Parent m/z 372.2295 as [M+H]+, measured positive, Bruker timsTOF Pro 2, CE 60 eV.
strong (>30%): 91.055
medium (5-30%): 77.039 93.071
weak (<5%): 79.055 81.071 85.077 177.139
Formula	C21H29N3O3
Smiles	O=C(NCC(=O)N1CCN(Cc2ccccc2)CC1)C1CC12CCOCC2
